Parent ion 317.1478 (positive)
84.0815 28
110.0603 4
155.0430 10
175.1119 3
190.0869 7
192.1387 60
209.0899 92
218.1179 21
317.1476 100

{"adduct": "[M+H]+", "formula": "C15H19F3N2O2", "diagnostic_ions": "84.0815 = tetrahydropyridinium (piperidine type)", "groups": "methoxy; urea; benzene ring; piperidine; trifluoromethyl", "smiles": "COc1ccc(C2CCN(C(=O)NCC(F)(F)F)CC2)cc1", "instrument": "Bruker timsTOF Pro 2", "collision_energy": "20 eV", "ccs": "176.5"}
